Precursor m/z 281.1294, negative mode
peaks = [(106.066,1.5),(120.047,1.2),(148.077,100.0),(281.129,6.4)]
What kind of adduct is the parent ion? [M-H]-. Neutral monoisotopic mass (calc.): 282.1368. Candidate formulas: C17H18N2O2 (-0.5 ppm), C12H18F4N2O (+4.1 ppm), C10H15FN8O (+4.9 ppm), C11H20F2N2O4 (-8.6 ppm), C9H19FN4O5 (+9.7 ppm); 24 CHNOPSFCl formulas within 10 ppm. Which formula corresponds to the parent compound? C17H18N2O2. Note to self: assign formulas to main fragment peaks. 148.077 C9H10NO-. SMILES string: CC(C(=O)N1CCCc2cccc(O)c21)c1cccnc1. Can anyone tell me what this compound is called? 1-(8-hydroxy-1,2,3,4-tetrahydroquinolin-1-yl)-2-(pyridin-3-yl)propan-1-one. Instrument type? Bruker timsTOF Pro 2. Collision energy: 20 eV. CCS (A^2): 175.8.
